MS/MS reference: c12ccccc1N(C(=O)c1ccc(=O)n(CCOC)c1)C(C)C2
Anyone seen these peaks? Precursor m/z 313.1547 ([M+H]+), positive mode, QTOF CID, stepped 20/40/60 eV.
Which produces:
78.0341 / 5 = C5H4N+,
94.0286 / 4 = C5H4NO+,
96.0445 / 6 = C5H6NO+,
98.0602 / 4,
106.0288 / 3 = C6H4NO+,
118.0661 / 4 = C8H8N+,
120.0449 / 14 = C7H6NO+,
121.0526 / 32 = C7H7NO+,
122.0242 / 21 = C6H4NO2+,
132.0815 / 3 = C9H10N+,
144.0812 / 4 = C10H10N+,
150.0556 / 54 = C8H8NO2+,
157.0765 / 4 = C10H9N2+,
180.0664 / 42 = C9H10NO3+,
281.1290 / 80 = C17H17N2O2+,
313.1555 / 100 = C18H21N2O3+
